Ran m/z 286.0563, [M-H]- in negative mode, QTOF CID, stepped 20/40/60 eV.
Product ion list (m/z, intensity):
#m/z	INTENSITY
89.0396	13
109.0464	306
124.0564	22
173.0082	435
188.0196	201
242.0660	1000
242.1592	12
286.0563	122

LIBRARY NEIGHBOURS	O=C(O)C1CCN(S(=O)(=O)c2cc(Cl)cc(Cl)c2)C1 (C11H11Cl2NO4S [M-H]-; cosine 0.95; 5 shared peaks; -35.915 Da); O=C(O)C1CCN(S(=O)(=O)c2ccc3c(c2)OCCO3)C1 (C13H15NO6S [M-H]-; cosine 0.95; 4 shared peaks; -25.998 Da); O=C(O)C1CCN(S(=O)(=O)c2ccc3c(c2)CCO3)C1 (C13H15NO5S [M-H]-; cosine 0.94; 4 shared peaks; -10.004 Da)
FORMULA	C12H14FNO4S
GROUPS	carboxylic acid; sulfonamide; benzene ring; pyrrolidine; aryl fluoride
SMILES	Cc1cc(F)ccc1S(=O)(=O)N1CCC(C(=O)O)C1
